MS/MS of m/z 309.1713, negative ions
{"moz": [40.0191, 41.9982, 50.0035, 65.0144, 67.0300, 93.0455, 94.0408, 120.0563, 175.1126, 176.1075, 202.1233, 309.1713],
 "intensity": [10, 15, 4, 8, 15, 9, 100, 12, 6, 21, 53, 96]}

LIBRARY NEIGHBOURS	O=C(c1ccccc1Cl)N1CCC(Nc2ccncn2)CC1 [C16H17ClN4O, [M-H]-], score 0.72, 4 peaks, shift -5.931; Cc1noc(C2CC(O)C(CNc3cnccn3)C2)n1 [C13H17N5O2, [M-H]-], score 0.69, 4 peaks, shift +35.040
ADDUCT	[M-H]-
NEUTRAL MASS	310.1794
FORMULA	C18H22N4O
FRAGMENTS	202.1233 C13H16NO-, 176.1075 C11H14NO-, 94.0408 C4H4N3-, 67.0300 C3H3N2-, 41.9982 CNO-
SMILES	c1(C(=O)N2CC(Nc3ccncn3)C2)ccc(C(C)(C)C)cc1
INSTRUMENT	Orbitrap ID-X, MSn scans merged into one pseudo-MS2
COLLISION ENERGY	NCE 20/30/40/60 merged
